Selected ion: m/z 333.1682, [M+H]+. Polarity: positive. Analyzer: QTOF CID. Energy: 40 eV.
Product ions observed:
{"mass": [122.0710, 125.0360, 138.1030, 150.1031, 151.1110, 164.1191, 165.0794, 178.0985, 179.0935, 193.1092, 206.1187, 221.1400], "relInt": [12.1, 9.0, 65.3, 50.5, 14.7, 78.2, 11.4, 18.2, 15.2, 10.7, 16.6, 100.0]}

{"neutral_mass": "332.1597", "formula": "C15H20N6O3", "smiles": "O=c1ccc(=O)n(CC(=O)NC(C)c2nnc3n2CCCCC3)[nH]1"}
